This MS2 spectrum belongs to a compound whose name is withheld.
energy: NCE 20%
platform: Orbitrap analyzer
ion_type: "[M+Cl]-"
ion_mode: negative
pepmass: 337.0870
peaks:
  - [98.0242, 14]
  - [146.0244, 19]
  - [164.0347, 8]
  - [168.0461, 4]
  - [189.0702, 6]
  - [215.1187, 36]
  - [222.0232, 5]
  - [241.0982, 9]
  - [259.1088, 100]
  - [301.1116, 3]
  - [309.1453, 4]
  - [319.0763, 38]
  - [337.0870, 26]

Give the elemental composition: C15H15FN4O2
SMILES: O=C(COc1ccc(F)cc1)NC1CN(c2cnccn2)C1
Name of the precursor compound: 2-(4-fluorophenoxy)-N-[1-(pyrazin-2-yl)azetidin-3-yl]acetamide
